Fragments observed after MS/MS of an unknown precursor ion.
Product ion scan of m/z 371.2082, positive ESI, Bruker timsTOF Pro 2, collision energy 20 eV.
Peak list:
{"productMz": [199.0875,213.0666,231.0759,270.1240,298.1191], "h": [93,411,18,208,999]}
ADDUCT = [M+H]+
FORMULA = C20H26N4O3
SMILES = O=C(c1ccc2c(=O)n3c(nc2c1)CCC3)N(CC)CC(=O)NC(C)(C)C
